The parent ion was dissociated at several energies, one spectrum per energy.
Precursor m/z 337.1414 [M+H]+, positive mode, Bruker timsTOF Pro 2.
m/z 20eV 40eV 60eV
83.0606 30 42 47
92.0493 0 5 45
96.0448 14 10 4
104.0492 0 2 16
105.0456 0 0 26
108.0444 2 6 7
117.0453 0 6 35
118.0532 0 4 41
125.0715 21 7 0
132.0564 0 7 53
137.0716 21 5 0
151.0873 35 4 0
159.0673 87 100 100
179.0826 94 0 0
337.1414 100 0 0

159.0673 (C8H7N4+) becomes the base peak at high energy, while 337.1414 (C17H17N6O2+) holds that role at low energy.
Composition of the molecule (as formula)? C17H16N6O2. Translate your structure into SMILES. C(Cc1nc(-c2n[nH]c3ccccc23)no1)Cc1nc(C2CC2)no1.
